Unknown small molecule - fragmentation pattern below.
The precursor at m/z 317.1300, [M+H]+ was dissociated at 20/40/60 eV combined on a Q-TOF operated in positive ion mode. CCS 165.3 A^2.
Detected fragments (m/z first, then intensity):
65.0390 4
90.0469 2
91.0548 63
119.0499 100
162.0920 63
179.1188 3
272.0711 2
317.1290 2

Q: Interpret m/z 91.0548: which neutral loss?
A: C10H11FN2O3
Q: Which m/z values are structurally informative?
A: 91.0548 = benzyl/tropylium
Q: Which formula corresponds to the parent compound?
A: C17H17FN2O3
Q: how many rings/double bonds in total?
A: 10
Q: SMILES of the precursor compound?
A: C(=O)(c1cccc(COc2cccc(F)c2C(N)=O)c1)N(C)C
Q: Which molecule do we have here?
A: 2-{[3-(dimethylcarbamoyl)phenyl]methoxy}-6-fluorobenzamide
